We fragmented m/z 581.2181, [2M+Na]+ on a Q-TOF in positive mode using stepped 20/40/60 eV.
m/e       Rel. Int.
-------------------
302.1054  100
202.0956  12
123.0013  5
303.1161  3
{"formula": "C12H17N5OS", "smiles": "CC(C)(C)Cc1cc(NC(=O)Nc2nccs2)n[nH]1", "name": "3-[5-(2,2-dimethylpropyl)-1H-pyrazol-3-yl]-1-(1,3-thiazol-2-yl)urea"}
